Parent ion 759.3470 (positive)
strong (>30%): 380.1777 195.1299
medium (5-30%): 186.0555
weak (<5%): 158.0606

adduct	[2M+H]+
formula	C22H22FN3O2
precursor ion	C44H45F2N6O4+
fragments	158.0606 C10H8NO+
smiles	O=C(Cc1cc2ccccc2c(=O)[nH]1)N1CCCN(c2ccccc2F)CC1
name	3-{2-[4-(2-fluorophenyl)-1,4-diazepan-1-yl]-2-oxoethyl}-1,2-dihydroisoquinolin-1-one
instrument	Bruker timsTOF Pro 2
collision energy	20/40/60 eV combined
ccs	255.1
